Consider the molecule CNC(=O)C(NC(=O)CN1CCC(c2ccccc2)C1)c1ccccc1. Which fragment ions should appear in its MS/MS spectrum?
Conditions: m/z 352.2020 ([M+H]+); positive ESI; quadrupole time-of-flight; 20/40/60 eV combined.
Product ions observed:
strong (>30%): 131.086 160.113
medium (5-30%): 91.054 352.202
weak (<5%): 116.062 129.070 143.086 293.165
Ion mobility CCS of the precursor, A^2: 194.0
